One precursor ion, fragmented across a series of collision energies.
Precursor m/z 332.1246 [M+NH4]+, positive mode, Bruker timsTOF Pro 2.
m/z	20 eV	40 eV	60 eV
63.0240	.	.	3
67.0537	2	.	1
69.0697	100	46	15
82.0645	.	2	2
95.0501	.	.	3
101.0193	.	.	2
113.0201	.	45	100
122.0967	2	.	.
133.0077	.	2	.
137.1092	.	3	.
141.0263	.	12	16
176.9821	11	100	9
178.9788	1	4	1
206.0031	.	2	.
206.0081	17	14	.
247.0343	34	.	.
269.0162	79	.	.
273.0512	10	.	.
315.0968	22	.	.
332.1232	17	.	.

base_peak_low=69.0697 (C5H9+); base_peak_high=113.0201 (C6H3F2+)
fragments: 315.0968 C14H17F2N2O2S+; 247.0343 C9H9F2N2O2S+; 206.0081 C7H6F2NO2S+; 176.9821 C6H3F2O2S+; 113.0201 C6H3F2+; 69.0697 C5H9+
formula: C14H16F2N2O2S
name: N-(2-cyanoethyl)-N-(1-cyclopropylethyl)-2,3-difluorobenzene-1-sulfonamide
smiles: CC(C1CC1)N(CCC#N)S(=O)(=O)c1cccc(F)c1F
